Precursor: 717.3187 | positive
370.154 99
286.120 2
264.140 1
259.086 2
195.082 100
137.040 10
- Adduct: [2M+Na]+
- Monoisotopic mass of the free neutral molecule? 347.1645
- Candidate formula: C18H22FN3O3
- Formula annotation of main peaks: 137.040 C8H6FO+
- Which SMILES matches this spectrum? Cc1nc(C2CCCN2C(=O)c2ccc(F)c(COC(C)C)c2)no1
- Instrument: Bruker timsTOF Pro 2
- Energy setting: 60 eV
- Collision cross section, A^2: 266.0
